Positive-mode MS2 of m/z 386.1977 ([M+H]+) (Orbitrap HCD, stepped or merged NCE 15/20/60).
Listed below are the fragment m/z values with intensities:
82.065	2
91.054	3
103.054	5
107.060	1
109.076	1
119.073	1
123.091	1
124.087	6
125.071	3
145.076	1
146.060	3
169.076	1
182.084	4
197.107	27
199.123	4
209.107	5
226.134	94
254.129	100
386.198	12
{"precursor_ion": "C23H24N5O+", "fragments": "254.129 C15H16N3O+; 226.134 C14H16N3+; 209.107 C14H13N2+; 197.107 C13H13N2+; 124.087 C6H10N3+; 103.054 C8H7+; 91.054 C7H7+", "diagnostic_ions": "91.054 = benzyl/tropylium", "formula": "C23H23N5O", "groups": "amide; aniline nitrogen; benzene ring; indole; pyrimidine", "smiles": "Cc1cc(C)nc(NC(Cc2ccccc2)C(=O)Nc2cccc3[nH]ccc23)n1"}
